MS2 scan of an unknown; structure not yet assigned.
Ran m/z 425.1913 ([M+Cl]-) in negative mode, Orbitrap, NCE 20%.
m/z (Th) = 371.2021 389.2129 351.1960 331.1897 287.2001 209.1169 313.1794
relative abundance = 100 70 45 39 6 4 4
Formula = C20H32F2O5
Smiles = CCCCC(F)(F)C(=O)CCC1C(O)CC(=O)C1CCCCCCC(=O)O
Name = Prostan-1-oic acid, 16,16-difluoro-11-hydroxy-9,15-dioxo-, (11alpha)-
